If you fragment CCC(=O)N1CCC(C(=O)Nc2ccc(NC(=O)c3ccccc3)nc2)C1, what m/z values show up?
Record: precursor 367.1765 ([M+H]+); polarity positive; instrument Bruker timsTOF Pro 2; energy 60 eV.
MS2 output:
strong (>30%): 77.038 105.034 161.071
medium (5-30%): 70.065 93.045 98.060 190.098 196.087
Ion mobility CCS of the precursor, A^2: 194.2
